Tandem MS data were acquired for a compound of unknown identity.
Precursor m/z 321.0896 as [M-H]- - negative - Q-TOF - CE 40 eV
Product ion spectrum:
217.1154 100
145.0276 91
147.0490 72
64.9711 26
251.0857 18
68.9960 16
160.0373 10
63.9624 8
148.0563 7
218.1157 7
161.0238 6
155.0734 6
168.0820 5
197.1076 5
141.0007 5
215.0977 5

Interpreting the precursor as [M-H]- gives M = 321.0896 + 1.0073, i.e. 322.0969 Da.
Within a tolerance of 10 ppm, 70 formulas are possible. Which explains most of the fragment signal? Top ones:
C14H21F2O2PS +0.3 ppm, 92%
C15H15FN2O5 +1.2 ppm, 85%
C10H18F4N2O3S -1.7 ppm, 92%
C13H17F3N2O2S +1.8 ppm, 96%
C11H14N8O2S +2.6 ppm, 93%
Unlike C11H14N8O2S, C13H17F3N2O2S can explain m/z 68.9960, namely as CF3-.
C13H17F3N2O2S (+1.8 ppm, RDBE 5) gives the best fit to the product ions.
With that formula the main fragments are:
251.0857 C12H15N2O2S-, loss of CHF3
147.0490 C6H11O2S-, loss of C7H5F3N2
145.0276 C7H4F3-, loss of C6H12N2O2S
141.0007 C6H5O2S-, loss of C7H11F3N2
68.9960 CF3-, loss of C12H16N2O2S
64.9711 HO2S-, loss of C13H15F3N2
63.9624 O2S-, loss of C13H16F3N2
Substructures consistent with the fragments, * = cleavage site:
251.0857 *c1ccccc1S(=O)(=O)NCCC1CCNC1
145.0276 *c1ccccc1C(F)(F)F
141.0007 *c1ccccc1S(*)(=O)=O
68.9960 *C(F)(F)F
Note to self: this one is C(F)(F)(F)c1ccccc1S(=O)(=O)NCCC1CCNC1, C13H17F3N2O2S.
The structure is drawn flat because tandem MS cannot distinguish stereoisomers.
